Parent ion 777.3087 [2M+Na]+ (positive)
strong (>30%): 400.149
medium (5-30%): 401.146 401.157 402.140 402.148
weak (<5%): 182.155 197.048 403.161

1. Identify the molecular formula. C19H27N3OS2
2. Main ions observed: 400.149 C19H27N3NaOS2+
3. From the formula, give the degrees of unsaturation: 8
4. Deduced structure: Cc1sc2ncnc(SCC3CCN(C(=O)C(C)(C)C)CC3)c2c1C
5. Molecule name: 1-{4-[({5,6-dimethylthieno[2,3-d]pyrimidin-4-yl}sulfanyl)methyl]piperidin-1-yl}-2,2-dimethylpropan-1-one
6. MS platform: Bruker timsTOF Pro 2
7. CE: 60 eV
8. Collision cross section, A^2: 264.0
